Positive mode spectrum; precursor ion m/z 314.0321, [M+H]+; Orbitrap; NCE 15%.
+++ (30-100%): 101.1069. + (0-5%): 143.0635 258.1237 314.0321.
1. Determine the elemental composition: C12H16BrN3S
2. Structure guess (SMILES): CN1CCN(C(=S)Nc2ccc(Br)cc2)CC1
